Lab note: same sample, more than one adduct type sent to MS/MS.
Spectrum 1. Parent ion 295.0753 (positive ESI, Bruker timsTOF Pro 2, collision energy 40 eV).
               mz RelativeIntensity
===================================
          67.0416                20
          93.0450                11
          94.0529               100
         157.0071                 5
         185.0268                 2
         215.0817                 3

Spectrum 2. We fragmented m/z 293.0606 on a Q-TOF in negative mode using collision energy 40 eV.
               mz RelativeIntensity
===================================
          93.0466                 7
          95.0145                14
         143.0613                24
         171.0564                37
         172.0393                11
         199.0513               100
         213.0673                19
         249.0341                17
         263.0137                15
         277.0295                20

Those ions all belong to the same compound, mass 294.0680 from 295.0753 as [M+H]+, 294.0679 from 293.0606 as [M-H]-.
Q: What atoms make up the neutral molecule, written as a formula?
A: C13H14N2O4S
Q: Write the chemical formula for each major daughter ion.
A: from the [M+H]+ precursor, 157.0071 C5H5N2O2S+; 94.0529 C5H6N2+; 93.0450 C5H5N2+
Q: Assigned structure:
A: c1cc(OC)c(OC)cc1S(=O)(=O)Nc1cccnc1
